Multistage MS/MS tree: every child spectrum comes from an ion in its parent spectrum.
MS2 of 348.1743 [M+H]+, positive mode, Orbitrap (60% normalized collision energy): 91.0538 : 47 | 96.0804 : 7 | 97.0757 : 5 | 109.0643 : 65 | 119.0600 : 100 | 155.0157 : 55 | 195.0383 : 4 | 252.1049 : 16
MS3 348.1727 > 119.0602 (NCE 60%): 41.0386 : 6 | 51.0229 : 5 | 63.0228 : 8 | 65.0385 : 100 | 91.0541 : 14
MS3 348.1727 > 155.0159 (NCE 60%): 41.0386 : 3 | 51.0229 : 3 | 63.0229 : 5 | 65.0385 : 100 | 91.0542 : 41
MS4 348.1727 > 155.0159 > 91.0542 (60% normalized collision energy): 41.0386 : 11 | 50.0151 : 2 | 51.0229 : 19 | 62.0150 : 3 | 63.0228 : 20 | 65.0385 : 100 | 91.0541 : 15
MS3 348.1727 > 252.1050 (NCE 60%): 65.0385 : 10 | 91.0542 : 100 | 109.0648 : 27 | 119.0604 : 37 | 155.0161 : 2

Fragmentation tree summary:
C18H26N3O2S+ -(C11H19NO2S)-> C7H7N2+
C18H26N3O2S+ -(C11H19N3)-> C7H7O2S+ -(O2S)-> C7H7+
C18H26N3O2S+ -(C5H8N2)-> C13H18NO2S+
formula: C18H25N3O2S
smiles: CCc1nccn1CC1CCN(S(=O)(=O)c2ccc(C)cc2)CC1
